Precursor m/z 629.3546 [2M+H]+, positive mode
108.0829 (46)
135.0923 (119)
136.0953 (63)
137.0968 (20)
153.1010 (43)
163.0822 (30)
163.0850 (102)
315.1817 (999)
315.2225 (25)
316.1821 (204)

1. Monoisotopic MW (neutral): 314.1743
2. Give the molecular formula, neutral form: C17H22N4O2
3. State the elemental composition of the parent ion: C34H45N8O4+
4. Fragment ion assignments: 315.1817 C17H23N4O2+; 163.0850 C9H11N2O+; 135.0923 C8H11N2+
5. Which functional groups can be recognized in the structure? amide; pyridine; pyrazole
6. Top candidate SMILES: CCc1cnccc1CNC(=O)C1CCCOC1c1cn[nH]c1
7. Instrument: Bruker timsTOF Pro 2
8. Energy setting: 60 eV
9. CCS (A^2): 251.2
